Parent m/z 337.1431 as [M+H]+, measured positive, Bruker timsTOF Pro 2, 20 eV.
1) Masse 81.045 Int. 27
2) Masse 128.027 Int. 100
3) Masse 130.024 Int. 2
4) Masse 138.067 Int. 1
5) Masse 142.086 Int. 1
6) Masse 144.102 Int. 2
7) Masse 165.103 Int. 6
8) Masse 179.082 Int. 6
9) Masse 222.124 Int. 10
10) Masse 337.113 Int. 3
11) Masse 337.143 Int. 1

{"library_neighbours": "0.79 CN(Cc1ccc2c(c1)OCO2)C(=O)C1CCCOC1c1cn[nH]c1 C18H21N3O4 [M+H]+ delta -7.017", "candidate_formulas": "C16H21ClN4O2 (+1.5 ppm), C13H22ClFN4O3 (-1.9 ppm), C13H21FN2O7 (+7.6 ppm); 63 CHNOPSFCl formulas within 10 ppm", "formula": "C16H21ClN4O2", "precursor_ion": "C16H22ClN4O2+", "rdbe": "8", "name": "(2R,3R)-N-[(4-chloro-1-methyl-1H-pyrrol-2-yl)methyl]-N-methyl-2-(1H-pyrazol-4-yl)oxane-3-carboxamide", "smiles": "CN(Cc1cc(Cl)cn1C)C(=O)C1CCCOC1c1cn[nH]c1"}
